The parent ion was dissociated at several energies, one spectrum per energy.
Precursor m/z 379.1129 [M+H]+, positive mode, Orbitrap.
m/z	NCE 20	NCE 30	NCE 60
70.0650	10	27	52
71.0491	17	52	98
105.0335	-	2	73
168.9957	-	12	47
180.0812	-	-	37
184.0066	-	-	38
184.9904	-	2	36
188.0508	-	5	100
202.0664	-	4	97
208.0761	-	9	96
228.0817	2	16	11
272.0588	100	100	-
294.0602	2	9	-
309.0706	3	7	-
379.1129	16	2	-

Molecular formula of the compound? C18H19FN2O4S. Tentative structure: Cc1cc(NC(=O)c2cccc(S(=O)(=O)NC3CCOC3)c2)ccc1F.
